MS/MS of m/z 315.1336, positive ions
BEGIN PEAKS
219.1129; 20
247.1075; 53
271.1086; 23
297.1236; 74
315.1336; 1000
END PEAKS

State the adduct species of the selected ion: [M+H]+. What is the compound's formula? C17H18N2O4. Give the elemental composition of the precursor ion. C17H19N2O4+. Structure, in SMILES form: COc1ccc(NC(=O)c2ccco2)cc1N1CCCCC1=O. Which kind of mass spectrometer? Orbitrap ID-X. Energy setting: 20% (normalized).
